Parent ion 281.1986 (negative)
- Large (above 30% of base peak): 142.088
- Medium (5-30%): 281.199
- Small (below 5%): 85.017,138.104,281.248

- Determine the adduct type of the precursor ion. [M-H]-
- Formula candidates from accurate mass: C14H26N4O2 (+1.1 ppm), C11H27FN4O3 (-3.0 ppm), C9H27ClN8 (+4.1 ppm), C12H25F3N4 (+9.7 ppm)
- What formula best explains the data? C14H26N4O2
- Can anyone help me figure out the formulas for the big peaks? 142.088 C7H12NO2-
- What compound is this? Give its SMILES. CC(C)Cn1cc(NC(=O)NC(CO)C(C)(C)C)cn1
- Instrument: Bruker timsTOF Pro 2
- CE: stepped 20/40/60 eV
- Collision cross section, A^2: 179.0
